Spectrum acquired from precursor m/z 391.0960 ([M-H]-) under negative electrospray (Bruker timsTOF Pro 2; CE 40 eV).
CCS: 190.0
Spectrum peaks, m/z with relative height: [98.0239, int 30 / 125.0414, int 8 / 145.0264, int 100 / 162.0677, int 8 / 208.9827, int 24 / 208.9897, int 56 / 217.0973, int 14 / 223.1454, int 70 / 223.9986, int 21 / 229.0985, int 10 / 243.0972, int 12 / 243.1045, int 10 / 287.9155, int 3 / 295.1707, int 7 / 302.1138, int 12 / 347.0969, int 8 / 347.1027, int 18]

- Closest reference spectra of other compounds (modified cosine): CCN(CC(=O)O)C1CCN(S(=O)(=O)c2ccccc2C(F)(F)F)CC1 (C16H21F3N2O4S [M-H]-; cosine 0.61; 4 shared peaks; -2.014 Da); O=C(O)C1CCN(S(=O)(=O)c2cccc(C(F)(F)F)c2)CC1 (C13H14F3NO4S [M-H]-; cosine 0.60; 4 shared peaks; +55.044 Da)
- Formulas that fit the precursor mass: C16H22F2N2O3S2 (-1.8 ppm), C16H19F3N2O4S (+3.9 ppm), C12H24ClF2N4O2PS (+4.7 ppm), C15H27ClF2O3S2 (-6.5 ppm); 182 CHNOPSFCl formulas within 10 ppm
- Suggest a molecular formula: C16H19F3N2O4S
- Groups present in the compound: carboxylic acid, tertiary amine, sulfonamide, benzene ring, piperazine, trifluoromethyl
- Report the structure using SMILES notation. O=C(O)C(C1CC1)N1CCN(S(=O)(=O)c2cccc(C(F)(F)F)c2)CC1
